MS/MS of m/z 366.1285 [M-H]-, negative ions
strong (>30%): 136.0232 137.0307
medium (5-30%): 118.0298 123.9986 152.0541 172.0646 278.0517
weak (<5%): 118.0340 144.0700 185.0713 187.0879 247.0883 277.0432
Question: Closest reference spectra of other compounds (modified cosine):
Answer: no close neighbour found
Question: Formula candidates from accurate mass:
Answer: C20H21N3O2S (+0.9 ppm), C10H25ClF2N5O3P (+1.7 ppm), C17H25N3O2S2 (-8.3 ppm), C13H22FN3O8 (-9.0 ppm), C11H24ClF2N3O6 (+9.8 ppm); 86 CHNOPSFCl formulas within 10 ppm
Question: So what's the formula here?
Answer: C20H21N3O2S
Question: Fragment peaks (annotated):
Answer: 172.0646 C10H8N2O-; 137.0307 C7H7NS-; 136.0232 C7H6NS-
Question: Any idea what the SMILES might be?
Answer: COc1cccc(-c2nc(C(=O)N(C)c3cccc(SC)c3)c(C)[nH]2)c1
Question: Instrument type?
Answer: Bruker timsTOF Pro 2
Question: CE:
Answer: 60 eV
Question: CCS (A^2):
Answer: 186.0
